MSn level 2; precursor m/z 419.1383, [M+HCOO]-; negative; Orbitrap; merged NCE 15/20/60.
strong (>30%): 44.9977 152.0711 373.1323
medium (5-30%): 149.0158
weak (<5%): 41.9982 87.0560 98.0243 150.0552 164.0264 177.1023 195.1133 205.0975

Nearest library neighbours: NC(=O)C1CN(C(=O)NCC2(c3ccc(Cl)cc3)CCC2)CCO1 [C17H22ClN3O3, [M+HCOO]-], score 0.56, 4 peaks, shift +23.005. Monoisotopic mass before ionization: 374.1397. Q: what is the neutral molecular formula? C20H23ClN2O3. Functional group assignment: amide; imide; benzene ring; aryl chloride. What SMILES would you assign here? CC(C(=O)NC1CCc2cc(Cl)ccc21)N1C(=O)C2CCCCC2C1=O.
